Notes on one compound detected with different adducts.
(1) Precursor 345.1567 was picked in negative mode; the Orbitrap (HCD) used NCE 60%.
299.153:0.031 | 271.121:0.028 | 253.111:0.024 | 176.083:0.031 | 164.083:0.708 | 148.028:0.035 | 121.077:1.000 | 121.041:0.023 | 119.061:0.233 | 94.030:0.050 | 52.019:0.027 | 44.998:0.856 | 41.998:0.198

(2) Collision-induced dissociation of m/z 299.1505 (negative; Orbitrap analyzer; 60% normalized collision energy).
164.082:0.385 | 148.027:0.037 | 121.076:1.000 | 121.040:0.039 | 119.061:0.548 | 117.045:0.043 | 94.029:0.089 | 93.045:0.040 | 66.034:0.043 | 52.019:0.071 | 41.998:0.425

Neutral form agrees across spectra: 300.1585 from 345.1567 as [M+HCOO]-, 300.1578 from 299.1505 as [M-H]-.
Which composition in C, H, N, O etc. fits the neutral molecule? C16H20N4O2. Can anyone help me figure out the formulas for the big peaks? from the [M-H]- precursor, 164.082 C8H10N3O-; 121.076 C7H9N2-; 119.061 C7H7N2-; 94.029 C5H4NO-; 41.998 CNO-. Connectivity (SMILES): CCOc1ncccc1CNC(=O)c1n[nH]c2c1CCCC2. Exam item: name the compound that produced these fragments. N-[(2-ETHOXYPYRIDIN-3-YL)METHYL]-4,5,6,7-TETRAHYDRO-1H-INDAZOLE-3-CARBOXAMIDE.
